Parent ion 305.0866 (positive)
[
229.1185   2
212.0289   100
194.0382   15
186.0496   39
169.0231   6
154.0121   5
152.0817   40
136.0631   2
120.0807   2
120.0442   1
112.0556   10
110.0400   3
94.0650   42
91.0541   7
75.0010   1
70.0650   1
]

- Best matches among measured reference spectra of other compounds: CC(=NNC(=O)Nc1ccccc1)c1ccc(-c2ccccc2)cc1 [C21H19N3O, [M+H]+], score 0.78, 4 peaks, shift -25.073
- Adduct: [M+H]+
- Based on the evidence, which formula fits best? C14H13FN4OS
- Best-matching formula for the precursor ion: C14H14FN4OS+
- Which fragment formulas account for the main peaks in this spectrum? 212.0289 C8H7FN3OS+; 152.0817 C7H10N3O+; 94.0650 C6H8N+
- Can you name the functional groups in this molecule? aniline nitrogen; urea; benzene ring; aryl fluoride
- SMILES: O=C(NNC(=S)Nc1ccc(F)cc1)Nc1ccccc1
- Instrument: Orbitrap ID-X
- Energy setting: 20% (normalized)
